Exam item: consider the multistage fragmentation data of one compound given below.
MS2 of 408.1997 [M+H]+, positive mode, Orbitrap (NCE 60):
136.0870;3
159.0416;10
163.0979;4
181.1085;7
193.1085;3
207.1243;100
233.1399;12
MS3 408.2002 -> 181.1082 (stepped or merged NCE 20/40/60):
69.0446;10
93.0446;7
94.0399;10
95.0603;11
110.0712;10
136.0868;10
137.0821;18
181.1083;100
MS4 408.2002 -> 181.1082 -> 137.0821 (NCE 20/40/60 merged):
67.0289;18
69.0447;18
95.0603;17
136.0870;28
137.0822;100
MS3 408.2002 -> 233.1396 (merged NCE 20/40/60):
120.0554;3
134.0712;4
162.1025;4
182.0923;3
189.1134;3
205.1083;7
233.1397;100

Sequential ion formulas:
C20H25F3N5O+ -(C12H12F3N)-> C8H13N4O+ -(C2H4O)-> C6H9N4+
C20H25F3N5O+ -(C8H8F3N)-> C12H17N4O+
Q: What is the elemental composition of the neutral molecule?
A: C20H24F3N5O
Q: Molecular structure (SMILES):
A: FC(F)(F)c1cccc(CN2CCN(c3nccc(N4CCOCC4)n3)CC2)c1
Q: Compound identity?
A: 4-[2-(4-{[3-(trifluoromethyl)phenyl]methyl}piperazin-1-yl)pyrimidin-4-yl]morpholine
